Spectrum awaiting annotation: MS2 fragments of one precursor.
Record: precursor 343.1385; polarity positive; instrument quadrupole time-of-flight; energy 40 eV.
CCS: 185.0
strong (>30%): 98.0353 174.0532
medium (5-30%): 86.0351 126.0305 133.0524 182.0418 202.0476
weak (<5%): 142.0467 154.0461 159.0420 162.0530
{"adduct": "[M+H]+", "neutral_mass": "342.1304", "precursor_ion": "C15H18F3N4O2+", "fragments": "202.0476 C9H7F3NO+, 174.0532 C8H7F3N+, 126.0305 C4H4N3O2+, 98.0353 C3H4N3O+, 86.0351 C2H4N3O+", "formula": "C15H17F3N4O2", "rdbe": "8", "groups": "amide; benzene ring; trifluoromethyl", "smiles": "CC(C)(C)n1ncn(CC(=O)Nc2ccc(C(F)(F)F)cc2)c1=O"}
